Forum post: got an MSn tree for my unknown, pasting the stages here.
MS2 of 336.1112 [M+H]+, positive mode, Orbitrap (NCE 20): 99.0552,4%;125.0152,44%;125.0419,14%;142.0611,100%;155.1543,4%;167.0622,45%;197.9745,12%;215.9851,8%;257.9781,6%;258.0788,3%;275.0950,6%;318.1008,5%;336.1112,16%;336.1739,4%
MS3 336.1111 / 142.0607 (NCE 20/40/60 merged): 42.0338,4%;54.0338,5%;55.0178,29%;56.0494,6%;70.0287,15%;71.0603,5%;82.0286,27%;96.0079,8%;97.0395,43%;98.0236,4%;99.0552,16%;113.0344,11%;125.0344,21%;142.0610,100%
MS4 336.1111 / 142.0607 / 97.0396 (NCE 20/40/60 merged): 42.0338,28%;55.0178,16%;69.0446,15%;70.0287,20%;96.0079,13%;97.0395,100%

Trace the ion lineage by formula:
C16H19ClN3O3+, minus C11H11ClO gives C5H8N3O2+, minus CH3NO gives C4H5N2O+
- Formula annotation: C16H18ClN3O3
- In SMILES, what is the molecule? CCCC(C(=O)NCc1cc(=O)[nH]c(=O)[nH]1)c1ccc(Cl)cc1
